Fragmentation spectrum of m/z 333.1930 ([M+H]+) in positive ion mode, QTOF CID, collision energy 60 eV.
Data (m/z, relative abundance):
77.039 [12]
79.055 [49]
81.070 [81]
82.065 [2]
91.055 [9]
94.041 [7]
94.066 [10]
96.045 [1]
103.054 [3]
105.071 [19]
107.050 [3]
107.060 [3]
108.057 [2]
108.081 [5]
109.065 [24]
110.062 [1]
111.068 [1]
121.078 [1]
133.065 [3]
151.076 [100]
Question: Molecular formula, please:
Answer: C17H24N4O3
Question: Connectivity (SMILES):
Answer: c1c(C2CN(C(=O)c3cc(C(C)C)oc3C)CC2OC)nnn1C
